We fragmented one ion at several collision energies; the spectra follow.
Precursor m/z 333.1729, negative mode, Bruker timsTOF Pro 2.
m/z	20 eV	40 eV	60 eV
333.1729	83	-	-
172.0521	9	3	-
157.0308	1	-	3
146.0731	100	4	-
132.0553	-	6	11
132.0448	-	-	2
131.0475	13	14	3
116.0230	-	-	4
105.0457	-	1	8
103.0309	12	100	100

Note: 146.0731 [C8H8N3-] is the top peak at low CE, replaced by 103.0309 [C6H3N2-] once the energy is high.
adduct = [M-H]-
fragments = 146.0731 C8H8N3-; 132.0553 C7H6N3-; 103.0309 C6H3N2-
formula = C20H22N4O
smiles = CN(CC(=O)NCC1(c2ccccc2)CCC1)c1ccc(C#N)cn1
